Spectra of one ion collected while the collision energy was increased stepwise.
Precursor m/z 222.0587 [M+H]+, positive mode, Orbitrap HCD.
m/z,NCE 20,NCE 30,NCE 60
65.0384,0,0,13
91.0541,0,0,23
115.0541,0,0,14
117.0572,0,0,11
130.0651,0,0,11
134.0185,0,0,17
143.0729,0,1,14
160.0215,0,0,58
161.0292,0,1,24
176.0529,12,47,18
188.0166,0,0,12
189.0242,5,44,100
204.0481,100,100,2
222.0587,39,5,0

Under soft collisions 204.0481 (C11H10NOS+) leads; under hard collisions 189.0242 (C10H7NOS+) leads.
{"formula": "C11H11NO2S", "name": "3-(2,5-dimethyl-1H-pyrrol-1-yl)thiophene-2-carboxylic acid", "smiles": "Cc1ccc(C)n1-c1ccsc1C(=O)O"}
